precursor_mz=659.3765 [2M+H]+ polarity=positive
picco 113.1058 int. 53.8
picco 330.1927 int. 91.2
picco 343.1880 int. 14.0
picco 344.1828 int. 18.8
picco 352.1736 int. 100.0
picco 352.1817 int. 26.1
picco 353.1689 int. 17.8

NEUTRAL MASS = 329.1852
FORMULA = C17H23N5O2
FRAGMENTS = 330.1927 C17H24N5O2+, 113.1058 C6H13N2+
SMILES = Cc1[nH]ccc1C(=O)N1CCCN(Cc2noc(C3CC3)n2)CC1
INSTRUMENT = Bruker timsTOF Pro 2
COLLISION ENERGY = stepped 20/40/60 eV
CCS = 247.3
